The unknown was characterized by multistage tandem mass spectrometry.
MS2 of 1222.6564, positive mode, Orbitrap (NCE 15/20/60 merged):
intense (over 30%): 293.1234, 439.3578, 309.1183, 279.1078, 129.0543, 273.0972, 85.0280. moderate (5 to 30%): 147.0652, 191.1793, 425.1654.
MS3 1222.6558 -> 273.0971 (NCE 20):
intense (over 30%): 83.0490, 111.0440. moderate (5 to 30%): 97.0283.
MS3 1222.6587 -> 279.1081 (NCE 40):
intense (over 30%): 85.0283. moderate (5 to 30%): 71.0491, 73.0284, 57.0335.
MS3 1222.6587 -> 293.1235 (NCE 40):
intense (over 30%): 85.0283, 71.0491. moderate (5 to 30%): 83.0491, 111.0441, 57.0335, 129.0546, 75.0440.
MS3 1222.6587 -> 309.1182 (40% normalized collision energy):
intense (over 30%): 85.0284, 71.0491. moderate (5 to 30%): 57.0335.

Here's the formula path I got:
C59H100NO25+ -(C47H83NO18)-> C12H17O7+
C59H100NO25+ -(C48H81NO17)-> C11H19O8+
C59H100NO25+ -(C47H79NO17)-> C12H21O8+
C59H100NO25+ -(C47H79NO16)-> C12H21O9+
{"adduct": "[M+NH4]+", "formula": "C59H96O25", "class": "Terpene glycosides", "smiles": "CC1OC(OC2C(CO)OC(OC(=O)C34CCC(C)(C)CC3C3=CCC5C6(C)CCC(OC7OCC(O)C(O)C7OC7OC(CO)C(O)C(O)C7OC7OC(C)C(O)C(O)C7O)C(C)(C)C6CCC5(C)C3(C)CC4)C(O)C2O)C(O)C(O)C1O"}
